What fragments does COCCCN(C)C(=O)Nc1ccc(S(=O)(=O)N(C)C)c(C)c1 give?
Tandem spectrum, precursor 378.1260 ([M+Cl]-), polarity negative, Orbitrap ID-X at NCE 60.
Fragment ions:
Large (30-100%): 213.069, 169.020, 132.045, 106.066, 105.058
Medium (5-30%): 234.138
